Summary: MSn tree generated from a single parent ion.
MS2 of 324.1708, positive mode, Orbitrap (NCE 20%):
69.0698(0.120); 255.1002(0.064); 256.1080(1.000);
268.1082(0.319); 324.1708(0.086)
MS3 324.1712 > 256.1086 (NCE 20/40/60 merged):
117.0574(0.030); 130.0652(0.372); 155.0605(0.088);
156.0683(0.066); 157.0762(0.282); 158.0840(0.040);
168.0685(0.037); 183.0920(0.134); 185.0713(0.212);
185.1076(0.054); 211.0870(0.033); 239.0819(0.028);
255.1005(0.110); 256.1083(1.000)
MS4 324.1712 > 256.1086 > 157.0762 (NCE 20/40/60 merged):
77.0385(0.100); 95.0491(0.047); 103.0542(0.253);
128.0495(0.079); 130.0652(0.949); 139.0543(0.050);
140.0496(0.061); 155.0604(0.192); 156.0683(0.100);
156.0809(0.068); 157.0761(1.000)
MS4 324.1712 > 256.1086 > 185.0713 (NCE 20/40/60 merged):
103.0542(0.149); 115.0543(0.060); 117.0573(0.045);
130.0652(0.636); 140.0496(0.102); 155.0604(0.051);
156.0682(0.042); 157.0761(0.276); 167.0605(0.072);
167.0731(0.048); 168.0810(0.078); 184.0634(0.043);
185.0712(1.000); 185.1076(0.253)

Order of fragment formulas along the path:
C19H22N3O2+ -(C5H8)-> C14H14N3O2+ -(C4H5NO2)-> C10H9N2+
C19H22N3O2+ -(C5H8)-> C14H14N3O2+ -(C3H5NO)-> C11H9N2O+
adduct: [M+H]+
formula: C19H21N3O2
smiles: C=CC(C)(C)c1[nH]c2ccccc2c1C=C1NC(=O)C(C)NC1=O
name: neoechinulin A
reported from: Aspergillus ruber, Aspergillus amstelodami and others
